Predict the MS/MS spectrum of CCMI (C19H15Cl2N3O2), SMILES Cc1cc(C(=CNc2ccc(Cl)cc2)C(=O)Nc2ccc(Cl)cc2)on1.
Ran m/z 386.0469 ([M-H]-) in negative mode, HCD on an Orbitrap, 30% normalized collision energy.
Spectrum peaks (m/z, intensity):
Peak m/z|Intensity|label
126.0116|55|C6H5ClN-
150.0113|23|C8H5ClN-
192.0220|999|
218.0009|43|
233.0484|193|C12H10ClN2O-
236.0115|23|
345.0191|468|
386.0454|183|C19H14Cl2N3O2-
